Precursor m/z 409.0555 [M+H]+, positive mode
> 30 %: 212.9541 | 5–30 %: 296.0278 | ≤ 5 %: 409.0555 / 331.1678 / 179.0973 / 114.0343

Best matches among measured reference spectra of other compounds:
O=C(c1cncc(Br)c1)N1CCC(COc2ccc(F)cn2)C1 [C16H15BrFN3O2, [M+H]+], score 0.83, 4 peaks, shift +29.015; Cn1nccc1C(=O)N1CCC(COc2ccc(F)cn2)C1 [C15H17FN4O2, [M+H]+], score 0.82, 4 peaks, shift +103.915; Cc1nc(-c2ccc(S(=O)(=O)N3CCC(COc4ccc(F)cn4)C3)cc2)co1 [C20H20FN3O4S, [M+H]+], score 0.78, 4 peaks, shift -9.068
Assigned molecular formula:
C18H18BrFN2O3
Fragment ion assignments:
296.0278 C13H15BrNO2+, 212.9541 C8H6BrO2+
Proposed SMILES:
COc1ccc(Br)c(C(=O)N2CCC(COc3ccc(F)cn3)C2)c1
Instrument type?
Orbitrap ID-X
CE:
NCE 30%
